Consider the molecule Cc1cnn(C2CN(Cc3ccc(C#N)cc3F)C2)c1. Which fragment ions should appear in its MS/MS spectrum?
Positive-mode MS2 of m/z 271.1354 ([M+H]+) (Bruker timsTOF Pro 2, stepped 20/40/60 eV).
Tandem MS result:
95.061: 2 "C5H7N2+"
107.029: 27 "C7H4F+"
109.076: 3 "C6H9N2+"
121.076: 4 "C7H9N2+"
134.041: 100 "C8H5FN+"
189.083: 18 "C11H10FN2+"
271.136: 55 "C15H16FN4+"
